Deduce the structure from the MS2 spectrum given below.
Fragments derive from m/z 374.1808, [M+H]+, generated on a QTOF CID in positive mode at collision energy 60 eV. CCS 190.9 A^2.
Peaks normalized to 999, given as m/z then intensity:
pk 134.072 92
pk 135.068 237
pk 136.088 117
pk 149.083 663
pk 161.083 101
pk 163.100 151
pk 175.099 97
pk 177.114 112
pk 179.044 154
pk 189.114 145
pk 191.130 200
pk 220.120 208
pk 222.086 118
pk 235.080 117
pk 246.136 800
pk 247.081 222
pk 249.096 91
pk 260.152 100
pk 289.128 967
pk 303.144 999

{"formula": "C16H22F3N5O2", "smiles": "CN1CCN(c2cc(N3CC(C(F)(F)F)OC(C)(C)C3)ncn2)CC1=O", "name": "4-{6-[2,2-dimethyl-6-(trifluoromethyl)morpholin-4-yl]pyrimidin-4-yl}-1-methylpiperazin-2-one"}
